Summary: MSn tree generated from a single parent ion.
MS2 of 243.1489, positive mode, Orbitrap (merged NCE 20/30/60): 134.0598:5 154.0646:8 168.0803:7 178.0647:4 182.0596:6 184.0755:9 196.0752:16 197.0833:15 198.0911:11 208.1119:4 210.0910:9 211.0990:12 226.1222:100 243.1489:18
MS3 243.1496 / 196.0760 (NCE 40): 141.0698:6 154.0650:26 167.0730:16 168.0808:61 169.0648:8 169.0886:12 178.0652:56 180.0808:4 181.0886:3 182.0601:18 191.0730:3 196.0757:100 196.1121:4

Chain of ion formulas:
C15H19N2O+, minus C2H9N gives C13H10NO+
Ion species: [M+H]+
What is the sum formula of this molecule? C15H18N2O
Q: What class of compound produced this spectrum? Organoheterocyclic compounds > Quinolines and derivatives > Quinolones and derivatives
Predicted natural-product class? Alkaloids / Pseudoalkaloids
Structure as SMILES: CC=C1C2C=C(C)CC1(N)c1ccc(=O)[nH]c1C2
Record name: Huperzine A
